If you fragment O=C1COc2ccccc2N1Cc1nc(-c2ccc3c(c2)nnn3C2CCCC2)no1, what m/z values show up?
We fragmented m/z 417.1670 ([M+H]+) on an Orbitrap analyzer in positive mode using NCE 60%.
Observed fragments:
Strong [over 30%]: m/z 145.0507 134.0599 [C8H8NO+]
Medium [5 to 30%]: m/z 201.0644 [C9H7N5O+] 349.1041 [C17H13N6O3+] 162.0549 [C9H8NO2+] 160.0391 [C9H6NO2+] 149.0470 [C8H7NO2+] 132.0442 [C8H6NO+] 120.0442 [C7H6NO+]
Weak [up to 5%]: m/z 161.0457 107.0489 [C7H7O+] 117.0443
